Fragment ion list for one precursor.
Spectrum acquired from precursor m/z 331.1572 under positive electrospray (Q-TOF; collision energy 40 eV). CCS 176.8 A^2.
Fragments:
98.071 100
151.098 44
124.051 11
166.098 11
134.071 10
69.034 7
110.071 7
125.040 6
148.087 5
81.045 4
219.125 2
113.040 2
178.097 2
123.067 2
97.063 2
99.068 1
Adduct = [M+H]+
Formula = C17H19FN4O2
Groups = amide, nitrile, benzene ring, pyrazole, aryl fluoride
Smiles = Cc1cc(NC(=O)CCCOc2cccc(F)c2)n(CCC#N)n1
